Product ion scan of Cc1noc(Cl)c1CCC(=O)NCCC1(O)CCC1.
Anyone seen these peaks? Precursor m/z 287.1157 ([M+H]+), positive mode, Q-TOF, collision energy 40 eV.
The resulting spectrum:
m/z|I [%]
75.996|12
77.039|25
79.054|62
80.049|17
81.070|100
82.031|10
84.044|25
111.058|21
130.005|47
133.006|15
144.020|22
148.115|34
172.016|16
